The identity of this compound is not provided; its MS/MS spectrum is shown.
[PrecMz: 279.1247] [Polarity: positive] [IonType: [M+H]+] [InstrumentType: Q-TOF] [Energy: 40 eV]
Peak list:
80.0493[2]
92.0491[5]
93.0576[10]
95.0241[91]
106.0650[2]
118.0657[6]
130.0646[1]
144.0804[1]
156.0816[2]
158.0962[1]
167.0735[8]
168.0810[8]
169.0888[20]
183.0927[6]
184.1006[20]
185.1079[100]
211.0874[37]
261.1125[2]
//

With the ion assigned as [M+H]+, the free molecule has mass 279.1247 - 1.0073 = 278.1174.
22 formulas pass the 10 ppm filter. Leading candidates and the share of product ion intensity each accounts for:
C8H16ClFN8 +1.3 ppm, 95%
C13H15FN4O2 -1.7 ppm, 88%
C16H14N4O +2.4 ppm, 99%
C14H19N2O2P -3.6 ppm, 87%
C8H18N6O3S +4.7 ppm, 97%
The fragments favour C16H14N4O (+2.4 ppm; RDBE 12).
My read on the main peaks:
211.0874 C13H11N2O+, loss of C3H4N2
185.1079 C12H13N2+, loss of C4H2N2O
184.1006 C12H12N2+, loss of C4H3N2O
169.0888 C12H11N+, loss of C4H4N3O
167.0735 C12H9N+, loss of C4H6N3O
95.0241 C4H3N2O+, loss of C12H12N2
93.0576 C6H7N+, loss of C10H8N3O
Fragmentation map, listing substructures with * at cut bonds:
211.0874 *C(=O)Nc1ccc(Cc2ccncc2)cc1
185.1079 *Nc1ccc(Cc2ccncc2)cc1
184.1006 *Nc1ccc(Cc2ccncc2)cc1
169.0888 *c1ccc(Cc2ccncc2)cc1
Result: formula C16H14N4O, SMILES O=C(Nc1ccc(Cc2ccncc2)cc1)c1cc[nH]n1
